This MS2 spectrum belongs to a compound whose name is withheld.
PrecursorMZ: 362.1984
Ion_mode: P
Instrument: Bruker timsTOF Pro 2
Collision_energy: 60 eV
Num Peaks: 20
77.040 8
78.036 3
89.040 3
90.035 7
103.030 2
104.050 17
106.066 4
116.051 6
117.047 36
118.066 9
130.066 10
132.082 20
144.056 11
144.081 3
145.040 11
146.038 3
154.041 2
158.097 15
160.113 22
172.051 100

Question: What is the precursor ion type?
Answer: [M+H]+
Question: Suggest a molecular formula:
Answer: C21H23N5O
Question: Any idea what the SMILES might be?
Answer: n1cccc(C(=O)N(C)C2CCCN(c3ccccc3)C2)c1-n1cccn1
